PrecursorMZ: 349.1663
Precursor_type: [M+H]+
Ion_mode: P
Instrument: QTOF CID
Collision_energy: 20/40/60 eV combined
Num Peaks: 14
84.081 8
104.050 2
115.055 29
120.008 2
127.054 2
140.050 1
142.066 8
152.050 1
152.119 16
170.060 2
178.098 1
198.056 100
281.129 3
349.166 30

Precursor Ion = C20H21N4O2+
Diagnostic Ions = 84.081 = tetrahydropyridinium (piperidine type)
Formula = C20H20N4O2
Rdbe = 13
Smiles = O=C(c1ccc(-c2ccccc2)[nH]c1=O)N1CCCC(n2cccn2)C1
